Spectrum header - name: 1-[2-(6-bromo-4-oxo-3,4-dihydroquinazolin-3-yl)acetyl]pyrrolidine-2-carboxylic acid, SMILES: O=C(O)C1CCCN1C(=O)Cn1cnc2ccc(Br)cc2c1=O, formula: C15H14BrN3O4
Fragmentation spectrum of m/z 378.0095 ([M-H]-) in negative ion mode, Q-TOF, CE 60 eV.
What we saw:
strong (>30%): 78.9180 222.9509
medium (5-30%): 114.0551 143.0252
